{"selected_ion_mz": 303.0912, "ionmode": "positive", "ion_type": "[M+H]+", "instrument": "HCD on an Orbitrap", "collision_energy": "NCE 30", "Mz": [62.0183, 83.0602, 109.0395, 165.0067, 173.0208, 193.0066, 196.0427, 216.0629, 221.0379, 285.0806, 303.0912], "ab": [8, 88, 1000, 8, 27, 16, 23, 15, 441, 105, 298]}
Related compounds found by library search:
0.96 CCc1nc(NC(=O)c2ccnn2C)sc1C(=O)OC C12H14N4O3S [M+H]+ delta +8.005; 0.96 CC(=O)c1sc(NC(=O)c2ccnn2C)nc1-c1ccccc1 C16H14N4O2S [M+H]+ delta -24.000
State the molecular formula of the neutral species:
C14H14N4O2S
Annotated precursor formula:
C14H15N4O2S+
Major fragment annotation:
285.0806 C14H13N4OS+; 221.0379 C10H9N2O2S+; 109.0395 C5H5N2O+; 83.0602 C4H7N2+
Which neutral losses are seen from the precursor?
H2O (water) to 285.0806
Contained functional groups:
amide, benzene ring, pyrazole, thiazole
What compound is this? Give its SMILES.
CCOc1ccc2nc(NC(=O)c3ccnn3C)sc2c1
